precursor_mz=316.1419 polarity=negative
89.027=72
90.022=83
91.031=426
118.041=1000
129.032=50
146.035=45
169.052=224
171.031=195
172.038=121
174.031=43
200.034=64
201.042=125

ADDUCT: [M-H]-
CANDIDATE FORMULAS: C15H19N5O3 (+1.2 ppm), C12H20FN5O4 (-2.4 ppm), C14H24ClN3O3 (-4.5 ppm), C9H24ClN5O5 (+8.1 ppm), C11H25ClFN3O4 (-8.2 ppm); 31 CHNOPSFCl formulas within 10 ppm
FORMULA: C15H19N5O3
SMILES: CCC(NC(=O)c1ccc2nncn2c1)C(=O)N1CCOCC1
INSTRUMENT: Bruker timsTOF Pro 2
COLLISION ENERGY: 60 eV
CCS: 177.1
